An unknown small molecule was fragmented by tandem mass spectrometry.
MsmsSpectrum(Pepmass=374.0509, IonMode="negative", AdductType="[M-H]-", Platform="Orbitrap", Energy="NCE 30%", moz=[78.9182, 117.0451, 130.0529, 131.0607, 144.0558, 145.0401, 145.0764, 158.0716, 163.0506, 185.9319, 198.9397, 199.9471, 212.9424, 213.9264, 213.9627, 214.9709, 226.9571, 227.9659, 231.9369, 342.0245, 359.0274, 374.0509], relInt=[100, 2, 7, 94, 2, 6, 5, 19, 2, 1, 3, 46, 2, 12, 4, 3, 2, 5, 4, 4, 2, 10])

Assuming [M-H]-, subtracting the adduct gives 374.0509 + 1.0073 = 375.0582 Da for the neutral.
Allowing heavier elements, C17H18BrN3O2 fits at -0.2 ppm (RDBE 10).
What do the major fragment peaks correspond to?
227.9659 C8H7BrNO2-, loss of C9H10N2
158.0716 C9H8N3-, loss of C8H9BrO2
131.0607 C8H7N2-, loss of C9H10BrNO2
130.0529 C8H6N2-, loss of C9H11BrNO2
78.9182 Br-, loss of C17H17N3O2; bromide
Annotation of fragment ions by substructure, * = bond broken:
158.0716 *CNCc1nc2ccccc2[nH]1
131.0607 *Cc1nc2ccccc2[nH]1
130.0529 *Cc1nc2ccccc2[nH]1
The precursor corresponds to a C17H18BrN3O2 species with structure COc1cc(Br)cc(CNCc2nc3ccccc3[nH]2)c1OC.
